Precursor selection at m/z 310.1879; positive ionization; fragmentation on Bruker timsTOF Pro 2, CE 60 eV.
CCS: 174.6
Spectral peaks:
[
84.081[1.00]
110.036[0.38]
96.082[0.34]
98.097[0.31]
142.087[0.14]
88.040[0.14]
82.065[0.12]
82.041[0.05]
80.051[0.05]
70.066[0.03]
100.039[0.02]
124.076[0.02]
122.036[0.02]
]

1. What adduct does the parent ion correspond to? [M+H]+
2. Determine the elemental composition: C14H23N5O3
3. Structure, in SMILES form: C1CN(C(=O)COC(C)C)CCC1n1cnc(C(N)=O)c1N
